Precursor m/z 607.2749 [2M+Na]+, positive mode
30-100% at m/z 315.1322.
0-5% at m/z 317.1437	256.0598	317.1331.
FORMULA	C15H20N2O4
RDBE	7
SMILES	CCN(C)C(=O)C(C)NC(=O)c1ccc2c(c1)OCCO2
NAME	2-[(2,3-dihydro-1,4-benzodioxin-6-yl)formamido]-N-ethyl-N-methylpropanamide
INSTRUMENT	Bruker timsTOF Pro 2
COLLISION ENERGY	60 eV
CCS	244.0
